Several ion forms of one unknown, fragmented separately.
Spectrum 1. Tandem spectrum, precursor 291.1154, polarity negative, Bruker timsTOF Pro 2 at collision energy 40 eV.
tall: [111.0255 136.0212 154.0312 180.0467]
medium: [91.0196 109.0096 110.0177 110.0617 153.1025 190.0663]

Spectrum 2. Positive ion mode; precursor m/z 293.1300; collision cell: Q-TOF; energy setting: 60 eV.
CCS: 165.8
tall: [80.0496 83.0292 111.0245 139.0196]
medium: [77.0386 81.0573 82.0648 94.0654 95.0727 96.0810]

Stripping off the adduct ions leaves 292.1227 from 291.1154 as [M-H]-, 292.1227 from 293.1300 as [M+H]+.
Question: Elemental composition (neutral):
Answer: C15H17FN2O3
Question: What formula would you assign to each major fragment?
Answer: from the [M-H]- precursor, 180.0467 C9H7FNO2-; 154.0312 C7H5FNO2-; 136.0212 C7H3FNO-; 111.0255 C6H4FO-; 110.0177 C6H3FO-
Question: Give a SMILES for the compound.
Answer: Cc1noc(C)c1CC(C)NC(=O)c1ccc(F)cc1O
